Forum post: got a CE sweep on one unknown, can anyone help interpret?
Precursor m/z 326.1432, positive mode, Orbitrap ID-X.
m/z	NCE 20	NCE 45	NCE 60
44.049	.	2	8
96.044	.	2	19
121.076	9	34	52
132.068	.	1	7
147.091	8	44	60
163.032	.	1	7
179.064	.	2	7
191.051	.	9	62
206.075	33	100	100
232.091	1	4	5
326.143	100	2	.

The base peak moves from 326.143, C17H20N5S+, at the lowest energy to 206.075, C10H12N3S+, at the highest.
adduct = [M+H]+
fragments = 206.075 C10H12N3S+, 191.051 C9H9N3S+, 147.091 C9H11N2+, 121.076 C7H9N2+
formula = C17H19N5S
smiles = CCc1cc2c(N3CCN(c4ccccn4)CC3)ncnc2s1
name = 6-Ethyl-4-(4-(pyridin-2-yl)piperazin-1-yl)thieno[2,3-d]pyrimidine
